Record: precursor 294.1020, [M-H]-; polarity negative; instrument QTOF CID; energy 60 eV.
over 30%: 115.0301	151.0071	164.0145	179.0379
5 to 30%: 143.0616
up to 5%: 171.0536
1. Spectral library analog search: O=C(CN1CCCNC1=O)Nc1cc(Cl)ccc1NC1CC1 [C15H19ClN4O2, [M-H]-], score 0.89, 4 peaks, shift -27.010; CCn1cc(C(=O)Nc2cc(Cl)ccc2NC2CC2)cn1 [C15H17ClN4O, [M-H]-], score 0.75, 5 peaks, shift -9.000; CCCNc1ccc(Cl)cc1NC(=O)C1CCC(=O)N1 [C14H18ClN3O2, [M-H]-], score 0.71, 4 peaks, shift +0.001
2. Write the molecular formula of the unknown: C14H18ClN3O2
3. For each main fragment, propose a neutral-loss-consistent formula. 179.0379 C9H8ClN2-; 151.0071 C7H4ClN2-; 143.0616 C9H7N2-; 115.0301 C7H3N2-
4. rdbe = 7
5. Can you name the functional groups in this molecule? amide; aniline nitrogen; benzene ring; aryl chloride
6. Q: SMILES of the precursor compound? CC(=O)N(C)CC(=O)Nc1cc(Cl)ccc1NC1CC1
